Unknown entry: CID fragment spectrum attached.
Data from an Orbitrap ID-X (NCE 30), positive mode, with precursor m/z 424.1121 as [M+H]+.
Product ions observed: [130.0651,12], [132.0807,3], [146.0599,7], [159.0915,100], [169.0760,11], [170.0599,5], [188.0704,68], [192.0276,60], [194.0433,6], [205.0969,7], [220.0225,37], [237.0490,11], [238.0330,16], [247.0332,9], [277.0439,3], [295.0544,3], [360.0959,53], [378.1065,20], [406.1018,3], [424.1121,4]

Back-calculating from [M+H]+, 424.1121 - 1.0073 yields a neutral mass of 423.1048 Da.
105 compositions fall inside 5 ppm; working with C22H18FN3O3S (-1.1 ppm; RDBE 15).
Fragment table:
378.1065 C21H17FN3OS+, loss of formic acid (or H2O + CO) (CH2O2)
360.0959 C21H15FN3S+, loss of CH4O3
220.0225 C11H7FNOS+, loss of C11H12N2O2
192.0276 C10H7FNS+, loss of C12H12N2O3
188.0704 C11H10NO2+, loss of C11H9FN2OS
159.0915 C10H11N2+, loss of C12H8FNO3S; tryptophan immonium
130.0651 C9H8N+, loss of C13H11FN2O3S; indolylmethyl (quinolinium)
Fragment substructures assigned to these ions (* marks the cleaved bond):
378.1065 *C(Cc1c[nH]c2ccccc12)NC(=O)Cc1csc(-c2ccc(F)cc2)n1
220.0225 *C(=O)Cc1csc(-c2ccc(F)cc2)n1
192.0276 *Cc1csc(-c2ccc(F)cc2)n1
188.0704 *C(Cc1c[nH]c2ccccc12)C(=O)O
Assigned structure O=C(Cc1csc(-c2ccc(F)cc2)n1)NC(Cc1c[nH]c2ccccc12)C(=O)O; molecular formula C22H18FN3O3S.
